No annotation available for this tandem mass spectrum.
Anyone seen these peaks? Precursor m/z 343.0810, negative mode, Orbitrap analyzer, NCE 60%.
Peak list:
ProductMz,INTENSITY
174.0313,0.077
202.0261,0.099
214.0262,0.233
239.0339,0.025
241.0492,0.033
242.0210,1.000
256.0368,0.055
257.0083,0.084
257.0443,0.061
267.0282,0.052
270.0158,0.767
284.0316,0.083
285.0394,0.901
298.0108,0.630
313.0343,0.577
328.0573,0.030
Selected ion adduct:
[M-H]-
Which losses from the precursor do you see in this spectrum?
CH3 (a methyl radical) to 328.0573
Determine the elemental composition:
C18H16O7
Q: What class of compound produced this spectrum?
Benzenoids / Anthracenes
Proposed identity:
Obtusin
Assigned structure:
COc1cc2c(c(O)c1OC)C(=O)c1c(cc(C)c(O)c1OC)C2=O
Name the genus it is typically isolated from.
Senna
